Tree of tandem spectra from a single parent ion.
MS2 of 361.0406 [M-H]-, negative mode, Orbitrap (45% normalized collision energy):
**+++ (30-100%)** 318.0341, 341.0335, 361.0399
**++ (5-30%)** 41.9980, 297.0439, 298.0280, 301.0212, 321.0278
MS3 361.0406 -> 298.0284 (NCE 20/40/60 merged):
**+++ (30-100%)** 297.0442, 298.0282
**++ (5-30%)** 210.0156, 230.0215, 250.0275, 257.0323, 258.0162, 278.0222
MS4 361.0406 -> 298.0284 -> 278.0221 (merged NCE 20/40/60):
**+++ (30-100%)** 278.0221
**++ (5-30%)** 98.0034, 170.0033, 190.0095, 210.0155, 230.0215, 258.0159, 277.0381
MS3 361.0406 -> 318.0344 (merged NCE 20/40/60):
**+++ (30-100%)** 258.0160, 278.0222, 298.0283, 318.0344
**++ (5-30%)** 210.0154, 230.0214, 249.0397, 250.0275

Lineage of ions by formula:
C15H7F6N2O2- -(CHNO)-> C14H6F6NO-
What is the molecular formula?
C15H8F6N2O2
SMILES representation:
O=c1[nH]c2cc(C(F)(F)F)ccc2n1-c1cc(C(F)(F)F)ccc1O
